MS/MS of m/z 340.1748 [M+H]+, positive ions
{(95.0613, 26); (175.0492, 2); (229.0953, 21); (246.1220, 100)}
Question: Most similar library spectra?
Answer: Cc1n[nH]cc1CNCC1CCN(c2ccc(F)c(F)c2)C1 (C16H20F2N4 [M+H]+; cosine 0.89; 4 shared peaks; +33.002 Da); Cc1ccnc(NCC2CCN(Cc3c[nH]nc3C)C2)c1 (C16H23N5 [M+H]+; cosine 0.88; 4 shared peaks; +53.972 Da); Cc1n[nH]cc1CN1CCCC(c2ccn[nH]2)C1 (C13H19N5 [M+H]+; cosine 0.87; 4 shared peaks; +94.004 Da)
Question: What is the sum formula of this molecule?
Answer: C16H20F3N5
Question: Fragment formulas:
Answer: 246.1220 C11H15F3N3+; 229.0953 C11H12F3N2+; 95.0613 C5H7N2+
Question: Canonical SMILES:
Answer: c1(C)n[nH]cc1CNC1CCN(c2ccc(C(F)(F)F)cn2)CC1
Question: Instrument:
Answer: Bruker timsTOF Pro 2
Question: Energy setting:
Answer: 20 eV
Question: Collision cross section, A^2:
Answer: 175.5
